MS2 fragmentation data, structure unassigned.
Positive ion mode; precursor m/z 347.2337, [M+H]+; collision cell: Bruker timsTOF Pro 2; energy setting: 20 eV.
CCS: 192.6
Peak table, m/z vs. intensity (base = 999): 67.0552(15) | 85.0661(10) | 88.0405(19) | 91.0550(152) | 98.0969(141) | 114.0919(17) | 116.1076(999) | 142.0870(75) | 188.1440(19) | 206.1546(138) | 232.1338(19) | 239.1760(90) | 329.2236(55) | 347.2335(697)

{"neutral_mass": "346.2256", "precursor_ion": "C20H31N2O3+", "diagnostic_ions": "91.0550 = benzyl/tropylium", "formula": "C20H30N2O3", "groups": "alcohol; urea; benzene ring", "smiles": "CN(CC1CC(O)C1)C(=O)NC1CC(OCc2ccccc2)C1(C)C", "name": "1-[3-(benzyloxy)-2,2-dimethylcyclobutyl]-3-[(3-hydroxycyclobutyl)methyl]-3-methylurea"}
